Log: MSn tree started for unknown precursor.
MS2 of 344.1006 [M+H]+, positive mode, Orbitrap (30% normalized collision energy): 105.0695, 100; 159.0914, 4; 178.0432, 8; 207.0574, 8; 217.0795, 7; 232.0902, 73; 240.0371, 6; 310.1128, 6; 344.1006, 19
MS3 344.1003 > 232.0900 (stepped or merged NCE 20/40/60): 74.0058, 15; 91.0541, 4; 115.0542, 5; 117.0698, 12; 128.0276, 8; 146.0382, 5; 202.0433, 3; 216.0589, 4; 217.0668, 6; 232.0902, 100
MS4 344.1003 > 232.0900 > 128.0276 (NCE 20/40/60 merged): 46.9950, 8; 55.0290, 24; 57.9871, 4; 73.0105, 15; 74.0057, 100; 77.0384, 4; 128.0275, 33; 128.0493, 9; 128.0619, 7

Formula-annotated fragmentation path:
C16H18N5S2+ -(C4H4N2S)-> C12H14N3S+ -(C8H8)-> C4H6N3S+
formula: C16H17N5S2
smiles: CSc1nnc(CSc2ncccn2)n1CCc1ccccc1
